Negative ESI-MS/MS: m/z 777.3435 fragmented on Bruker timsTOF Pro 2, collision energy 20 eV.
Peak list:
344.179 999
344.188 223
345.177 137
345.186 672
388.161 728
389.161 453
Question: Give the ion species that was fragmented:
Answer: [2M-H]-
Question: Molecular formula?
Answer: C23H23N3O3
Question: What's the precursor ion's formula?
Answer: C46H45N6O6-
Question: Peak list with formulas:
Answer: 344.179 C22H22N3O-
Question: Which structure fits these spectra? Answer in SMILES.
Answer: Cc1ccnn1-c1ccc(C(=O)N2CCC(C(=O)O)(c3ccccc3)CC2)cc1
